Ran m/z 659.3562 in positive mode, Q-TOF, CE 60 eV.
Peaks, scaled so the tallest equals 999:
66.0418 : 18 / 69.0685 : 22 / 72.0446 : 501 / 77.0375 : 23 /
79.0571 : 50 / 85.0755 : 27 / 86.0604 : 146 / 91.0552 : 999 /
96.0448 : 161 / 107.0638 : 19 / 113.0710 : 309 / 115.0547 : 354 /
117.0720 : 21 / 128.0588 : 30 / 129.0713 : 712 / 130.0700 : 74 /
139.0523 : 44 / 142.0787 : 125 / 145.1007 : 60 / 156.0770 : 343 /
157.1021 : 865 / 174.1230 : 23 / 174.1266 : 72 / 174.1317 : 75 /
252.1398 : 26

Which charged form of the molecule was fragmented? [2M+H]+. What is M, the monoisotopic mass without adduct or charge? 329.1739. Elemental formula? C18H23N3O3. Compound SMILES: Cc1noc(C)c1NC(=O)NC(c1ccccc1)C1(CO)CCC1. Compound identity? 3-(3,5-dimethyl-1,2-oxazol-4-yl)-1-{[1-(hydroxymethyl)cyclobutyl](phenyl)methyl}urea.
